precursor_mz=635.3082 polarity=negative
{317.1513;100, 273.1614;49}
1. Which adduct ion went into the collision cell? [2M-H]-
2. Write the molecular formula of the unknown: C17H22N2O4
3. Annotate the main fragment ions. 317.1513 C17H21N2O4-, 273.1614 C16H21N2O2-
4. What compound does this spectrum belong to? 3-({1-[2-(3-hydroxy-4-methylphenyl)acetyl]pyrrolidin-3-yl}methyl)-1,3-oxazolidin-2-one
5. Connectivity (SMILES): Cc1ccc(CC(=O)N2CCC(CN3CCOC3=O)C2)cc1O
6. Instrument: Bruker timsTOF Pro 2
7. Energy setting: stepped 20/40/60 eV
8. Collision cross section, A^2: 240.5
